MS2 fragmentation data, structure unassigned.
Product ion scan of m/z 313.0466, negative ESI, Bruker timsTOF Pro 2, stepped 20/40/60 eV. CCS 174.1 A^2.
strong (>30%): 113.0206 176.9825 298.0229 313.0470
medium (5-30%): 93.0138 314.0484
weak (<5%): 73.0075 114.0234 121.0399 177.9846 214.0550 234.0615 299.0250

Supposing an [M-H]- ion, M works out to 313.0466 + 1.0073 = 314.0539 Da.
formula_candidates=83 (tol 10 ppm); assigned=C13H12F2N2O3S; error=+0.7 ppm; rdbe=8
Main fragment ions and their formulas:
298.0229 C12H8F2N2O3S-, loss of a methyl radical (CH3)
176.9825 C6H3F2O2S-, loss of C7H8N2O
113.0206 C6H3F2-, loss of C7H8N2O3S
93.0138 C6H2F-, loss of C7H9FN2O3S
It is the C13H12F2N2O3S compound drawn as COc1ccc(NS(=O)(=O)c2cccc(F)c2F)c(C)n1.
